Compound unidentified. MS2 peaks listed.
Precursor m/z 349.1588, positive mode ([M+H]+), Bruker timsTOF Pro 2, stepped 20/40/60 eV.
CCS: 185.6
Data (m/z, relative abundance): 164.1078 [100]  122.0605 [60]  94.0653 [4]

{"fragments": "164.1078 C10H14NO+; 122.0605 C7H8NO+; 94.0653 C6H8N+", "formula": "C18H24N2O3S", "groups": "amide, sulfone, benzene ring", "name": "N-[2-(benzenesulfonyl)ethyl]-2,5-dimethyl-1-(propan-2-yl)-1H-pyrrole-3-carboxamide", "smiles": "Cc1cc(C(=O)NCCS(=O)(=O)c2ccccc2)c(C)n1C(C)C"}
